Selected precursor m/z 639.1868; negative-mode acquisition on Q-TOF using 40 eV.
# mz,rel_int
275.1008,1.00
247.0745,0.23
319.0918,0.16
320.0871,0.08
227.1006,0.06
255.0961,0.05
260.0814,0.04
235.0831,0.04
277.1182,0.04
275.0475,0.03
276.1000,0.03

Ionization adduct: [2M-H]-. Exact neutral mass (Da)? 320.0972. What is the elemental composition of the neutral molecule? C16H14F2N2O3. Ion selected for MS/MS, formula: C32H27F4N4O6-. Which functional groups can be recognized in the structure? carboxylic acid, phenol, benzene ring, pyrimidine, aryl fluoride. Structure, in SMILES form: CC(C)c1nc(C=Cc2c(F)ccc(O)c2F)ncc1C(=O)O. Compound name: 2-[2-(2,6-difluoro-3-hydroxyphenyl)ethenyl]-4-(propan-2-yl)pyrimidine-5-carboxylic acid.
